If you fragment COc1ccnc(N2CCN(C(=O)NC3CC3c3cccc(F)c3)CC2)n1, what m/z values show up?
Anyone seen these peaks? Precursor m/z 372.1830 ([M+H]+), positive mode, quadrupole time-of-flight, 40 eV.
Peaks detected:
{83.061, 3} <C4H7N2+> | {95.061, 4} | {109.040, 10} <C5H5N2O+> | {126.067, 5} | {135.061, 3} <C9H8F+> | {150.066, 2} <C7H8N3O+> | {152.082, 100} <C7H10N3O+> | {163.074, 3} | {178.098, 34} <C9H12N3O+> | {179.093, 39} <C8H11N4O+> | {195.124, 25} <C9H15N4O+> | {221.104, 64} <C10H13N4O2+>
Ion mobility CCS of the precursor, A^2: 180.4
